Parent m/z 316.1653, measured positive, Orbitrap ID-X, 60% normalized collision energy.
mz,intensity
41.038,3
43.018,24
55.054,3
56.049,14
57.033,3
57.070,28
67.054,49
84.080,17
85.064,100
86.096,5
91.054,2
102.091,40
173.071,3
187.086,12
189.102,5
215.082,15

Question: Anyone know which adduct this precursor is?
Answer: [M+H]+
Question: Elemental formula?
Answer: C17H21N3O3
Question: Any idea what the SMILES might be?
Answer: O=C(NCC1CCCO1)Nc1cc2c3c(c1)CCN3C(=O)CC2
